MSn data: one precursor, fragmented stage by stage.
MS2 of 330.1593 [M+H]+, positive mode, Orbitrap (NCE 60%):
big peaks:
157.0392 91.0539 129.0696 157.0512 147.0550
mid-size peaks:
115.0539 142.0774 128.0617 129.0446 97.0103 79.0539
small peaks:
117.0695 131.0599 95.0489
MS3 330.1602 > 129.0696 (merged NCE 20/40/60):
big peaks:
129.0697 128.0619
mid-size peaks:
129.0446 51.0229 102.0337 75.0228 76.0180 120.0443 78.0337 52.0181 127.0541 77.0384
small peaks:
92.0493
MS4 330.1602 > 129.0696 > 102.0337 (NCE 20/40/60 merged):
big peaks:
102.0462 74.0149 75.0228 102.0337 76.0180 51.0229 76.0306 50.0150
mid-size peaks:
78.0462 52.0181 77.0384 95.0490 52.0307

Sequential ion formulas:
C21H20N3O+ -(C11H11N3O)-> C10H9+
Question: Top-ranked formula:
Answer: C21H19N3O
Question: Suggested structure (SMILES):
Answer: O=C(c1ccc2nccnc2c1)N1CC2(CC(c3ccccc3)C2)C1
Question: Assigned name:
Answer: 6-{6-phenyl-2-azaspiro[3.3]heptane-2-carbonyl}quinoxaline
